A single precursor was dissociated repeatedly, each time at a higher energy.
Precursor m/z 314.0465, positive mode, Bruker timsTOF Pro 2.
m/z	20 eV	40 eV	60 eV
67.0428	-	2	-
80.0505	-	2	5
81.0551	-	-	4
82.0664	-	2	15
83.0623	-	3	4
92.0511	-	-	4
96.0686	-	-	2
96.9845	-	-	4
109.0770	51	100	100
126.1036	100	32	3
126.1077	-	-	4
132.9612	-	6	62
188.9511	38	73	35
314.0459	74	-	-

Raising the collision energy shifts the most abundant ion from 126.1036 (C6H12N3+) to 109.0770 (C6H9N2+).
Q: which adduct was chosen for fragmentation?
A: [M+H]+
Q: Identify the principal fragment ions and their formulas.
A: 188.9511 C7H3Cl2O2+, 132.9612 C5H3Cl2+, 126.1036 C6H12N3+, 109.0770 C6H9N2+
Q: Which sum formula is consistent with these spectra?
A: C13H13Cl2N3O2
Q: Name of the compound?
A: 2,4-dichloro-6-hydroxy-N-[2-(1-methyl-1H-pyrazol-4-yl)ethyl]benzamide
Q: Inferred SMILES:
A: Cn1cc(CCNC(=O)c2c(O)cc(Cl)cc2Cl)cn1
